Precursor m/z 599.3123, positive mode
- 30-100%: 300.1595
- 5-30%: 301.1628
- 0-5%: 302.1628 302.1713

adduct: [2M+H]+
formula: C18H21NO3
instrument: Bruker timsTOF Pro 2
collision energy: 40 eV
ccs: 242.2
